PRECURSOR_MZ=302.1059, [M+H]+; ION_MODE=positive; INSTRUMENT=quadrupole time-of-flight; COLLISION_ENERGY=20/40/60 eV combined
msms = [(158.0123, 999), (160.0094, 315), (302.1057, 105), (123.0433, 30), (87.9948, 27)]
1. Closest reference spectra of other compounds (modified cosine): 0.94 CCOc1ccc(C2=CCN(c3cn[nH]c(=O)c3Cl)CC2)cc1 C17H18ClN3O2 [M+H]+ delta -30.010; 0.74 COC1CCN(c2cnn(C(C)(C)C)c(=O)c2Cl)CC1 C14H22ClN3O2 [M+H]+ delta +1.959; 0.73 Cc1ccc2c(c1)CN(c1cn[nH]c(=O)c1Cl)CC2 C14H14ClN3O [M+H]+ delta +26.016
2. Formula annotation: C16H16ClN3O
3. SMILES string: Cc1ccc(C2=CCN(c3cn[nH]c(=O)c3Cl)CC2)cc1
